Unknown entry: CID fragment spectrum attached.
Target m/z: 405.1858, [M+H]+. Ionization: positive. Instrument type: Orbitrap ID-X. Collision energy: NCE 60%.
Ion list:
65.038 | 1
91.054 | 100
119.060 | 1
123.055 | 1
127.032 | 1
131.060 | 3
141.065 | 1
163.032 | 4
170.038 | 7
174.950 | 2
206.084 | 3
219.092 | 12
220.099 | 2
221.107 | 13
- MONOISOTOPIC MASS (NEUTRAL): 404.1783
- State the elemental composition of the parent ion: C22H25N6S+
- Identify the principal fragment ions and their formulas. 221.107 C15H13N2+, 219.092 C15H11N2+, 163.032 C8H7N2S+, 91.054 C7H7+
- Annotate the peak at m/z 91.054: C7H7+
- Identify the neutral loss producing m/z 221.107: C7H12N4S
- Which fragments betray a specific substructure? 91.054 = benzyl/tropylium
- Proposed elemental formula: C22H24N6S
- Anyone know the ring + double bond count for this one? 14
- Which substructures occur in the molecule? thioether; benzene ring; imidazole
- Resolved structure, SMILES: c1ccc(Cn2c(CSc3nnnn3C3CCCCC3)nc3ccccc32)cc1
